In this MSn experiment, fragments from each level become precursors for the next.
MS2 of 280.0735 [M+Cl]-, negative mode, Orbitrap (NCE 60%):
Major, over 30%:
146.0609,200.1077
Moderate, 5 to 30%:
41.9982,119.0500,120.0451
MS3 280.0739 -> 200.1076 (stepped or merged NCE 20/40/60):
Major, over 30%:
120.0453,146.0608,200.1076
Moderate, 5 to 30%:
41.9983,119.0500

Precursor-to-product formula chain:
C14H15ClNO3- -(CHClO2)-> C13H14NO-
- Give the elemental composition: C14H15NO3
- What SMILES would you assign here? O=C(O)c1cccc(C(=O)NC2CC=CCC2)c1
